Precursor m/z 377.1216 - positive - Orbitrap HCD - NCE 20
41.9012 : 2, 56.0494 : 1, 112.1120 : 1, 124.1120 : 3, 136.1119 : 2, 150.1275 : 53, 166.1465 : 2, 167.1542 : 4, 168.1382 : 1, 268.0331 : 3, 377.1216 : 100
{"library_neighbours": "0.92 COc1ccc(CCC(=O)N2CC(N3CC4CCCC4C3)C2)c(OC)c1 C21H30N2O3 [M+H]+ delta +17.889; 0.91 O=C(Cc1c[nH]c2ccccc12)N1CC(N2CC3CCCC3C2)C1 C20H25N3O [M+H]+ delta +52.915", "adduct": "[M+H]+", "neutral_mass": "376.1150", "formula": "C19H25BrN2O", "fragments": "268.0331 C12H15BrNO+; 167.1542 C10H19N2+; 150.1275 C10H16N+", "smiles": "O=C(CCc1ccccc1Br)N1CC(N2CC3CCCC3C2)C1"}
